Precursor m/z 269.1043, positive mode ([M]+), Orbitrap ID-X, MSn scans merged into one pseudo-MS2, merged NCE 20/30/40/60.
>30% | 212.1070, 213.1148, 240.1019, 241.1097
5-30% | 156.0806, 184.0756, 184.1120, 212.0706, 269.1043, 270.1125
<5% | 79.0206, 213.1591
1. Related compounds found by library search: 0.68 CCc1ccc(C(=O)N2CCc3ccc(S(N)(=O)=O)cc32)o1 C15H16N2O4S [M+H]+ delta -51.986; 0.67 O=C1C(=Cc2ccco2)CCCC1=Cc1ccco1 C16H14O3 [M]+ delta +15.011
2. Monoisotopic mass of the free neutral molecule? 269.1052
3. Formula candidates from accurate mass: C8H19N3O5S (+1.1 ppm), C16H15NO3 (-1.3 ppm), C8H17ClFN5O2 (-2.3 ppm); 14 CHNOPSFCl formulas within 5 ppm
4. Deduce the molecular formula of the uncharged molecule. C16H15NO3
5. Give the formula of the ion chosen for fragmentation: C16H15NO3+
6. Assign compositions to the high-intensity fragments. 241.1097 C15H15NO2+, 240.1019 C15H14NO2+, 213.1148 C14H15NO+, 212.1070 C14H14NO+, 212.0706 C13H10NO2+, 184.1120 C13H14N+, 184.0756 C12H10NO+, 156.0806 C11H10N+
7. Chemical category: Phenylpropanoids and polyketides / Coumarins and derivatives
8. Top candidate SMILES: O=Cc1cc2cc3c4c(c2oc1=O)CCCN4CCC3
